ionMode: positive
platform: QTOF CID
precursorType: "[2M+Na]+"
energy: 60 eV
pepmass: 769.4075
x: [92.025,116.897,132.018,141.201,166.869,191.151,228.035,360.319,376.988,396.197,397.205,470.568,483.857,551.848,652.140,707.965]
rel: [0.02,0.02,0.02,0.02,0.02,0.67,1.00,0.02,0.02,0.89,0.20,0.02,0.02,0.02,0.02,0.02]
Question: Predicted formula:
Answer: C17H26F3N5O
Question: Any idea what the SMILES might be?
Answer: C1CCCN(C2CCN(C(=O)Nc3cc(C)n(CC(F)(F)F)n3)CC2)C1
Question: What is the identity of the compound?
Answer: N-[5-methyl-1-(2,2,2-trifluoroethyl)-1H-pyrazol-3-yl]-[1,4'-bipiperidine]-1'-carboxamide
